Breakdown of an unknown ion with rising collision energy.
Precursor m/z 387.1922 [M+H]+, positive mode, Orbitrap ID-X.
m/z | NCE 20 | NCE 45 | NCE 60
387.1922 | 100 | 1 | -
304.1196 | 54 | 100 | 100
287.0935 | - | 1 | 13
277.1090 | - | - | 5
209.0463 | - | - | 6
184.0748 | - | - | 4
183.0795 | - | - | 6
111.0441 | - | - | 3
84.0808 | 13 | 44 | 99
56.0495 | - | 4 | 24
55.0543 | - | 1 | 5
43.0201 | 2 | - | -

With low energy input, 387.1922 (C22H23N6O+) is the prominent product ion; with high energy input, 304.1196 (C17H14N5O+) is.
Question: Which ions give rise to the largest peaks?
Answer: 304.1196 C17H14N5O+, 287.0935 C17H11N4O+, 84.0808 C5H10N+, 56.0495 C3H6N+
Question: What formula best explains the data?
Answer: C22H22N6O
Question: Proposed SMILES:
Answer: Nc1ncnc2c1c(-c1ccc(Oc3ccccc3)cc1)nn2C1CCCNC1
Question: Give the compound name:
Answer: Btk inhibitor 1
